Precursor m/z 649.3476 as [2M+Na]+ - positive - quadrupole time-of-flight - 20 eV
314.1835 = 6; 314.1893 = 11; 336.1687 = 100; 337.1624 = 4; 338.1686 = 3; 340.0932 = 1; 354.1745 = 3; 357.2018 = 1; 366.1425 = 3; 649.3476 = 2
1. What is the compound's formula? C18H23N3O2
